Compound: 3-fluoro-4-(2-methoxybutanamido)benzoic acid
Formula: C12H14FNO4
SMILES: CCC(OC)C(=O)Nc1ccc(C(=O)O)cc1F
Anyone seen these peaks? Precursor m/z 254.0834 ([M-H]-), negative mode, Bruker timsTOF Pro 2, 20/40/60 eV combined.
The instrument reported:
(254.0837 16) | (210.0933 19) | (190.0876 100) | (175.0636 7) | (159.0683 4) | (158.0613 5) | (144.0454 8) | (130.0661 2) | (118.0300 4) | (91.0188 3)
